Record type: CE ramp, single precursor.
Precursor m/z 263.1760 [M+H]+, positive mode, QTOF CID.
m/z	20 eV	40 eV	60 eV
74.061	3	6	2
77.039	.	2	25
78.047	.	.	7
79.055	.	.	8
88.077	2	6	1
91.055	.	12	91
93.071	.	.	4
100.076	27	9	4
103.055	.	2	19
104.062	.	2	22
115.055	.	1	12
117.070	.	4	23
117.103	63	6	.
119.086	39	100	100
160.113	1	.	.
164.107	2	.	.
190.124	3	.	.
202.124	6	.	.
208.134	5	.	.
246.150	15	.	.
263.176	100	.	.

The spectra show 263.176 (C15H23N2O2+) as the strongest signal at low energy, with 119.086 (C9H11+) taking its place at high energy.
{"fragments": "246.150 C15H20NO2+; 119.086 C9H11+; 117.103 C5H13N2O+; 117.070 C9H9+; 115.055 C9H7+; 104.062 C8H8+; 103.055 C8H7+; 100.076 C5H10NO+", "formula": "C15H22N2O2", "smiles": "Cc1ccc(C)c(CC(=O)N2CCOC(CN)C2)c1", "name": "1-[2-(aminomethyl)morpholin-4-yl]-2-(2,5-dimethylphenyl)ethan-1-one"}
